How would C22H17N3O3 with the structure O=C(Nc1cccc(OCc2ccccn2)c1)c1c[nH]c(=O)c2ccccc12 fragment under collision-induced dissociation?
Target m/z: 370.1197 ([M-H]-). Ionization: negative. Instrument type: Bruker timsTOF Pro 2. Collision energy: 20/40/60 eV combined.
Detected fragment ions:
107.0366, 29 C6H5NO-
122.0704, 28
135.0266, 44
144.0465, 5 C9H6NO-
145.0298, 12
278.0683, 79
370.1220, 100 C22H16N3O3-
CCS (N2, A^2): 201.4
